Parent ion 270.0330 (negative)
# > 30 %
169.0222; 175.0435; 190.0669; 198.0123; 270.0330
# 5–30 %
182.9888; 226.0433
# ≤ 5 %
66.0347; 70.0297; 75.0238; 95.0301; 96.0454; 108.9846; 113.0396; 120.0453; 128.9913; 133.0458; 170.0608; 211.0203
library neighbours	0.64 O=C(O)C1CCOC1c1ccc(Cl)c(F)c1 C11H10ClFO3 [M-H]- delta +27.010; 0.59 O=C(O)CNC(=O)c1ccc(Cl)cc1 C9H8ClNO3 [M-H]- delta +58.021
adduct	[M-H]-
neutral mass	271.0411
formula	C12H11ClFNO3
smiles	CN1C(=O)CC(C(=O)O)C1c1ccc(Cl)c(F)c1
instrument	Orbitrap ID-X, MSn scans merged into one pseudo-MS2
collision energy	merged NCE 20/30/40/60
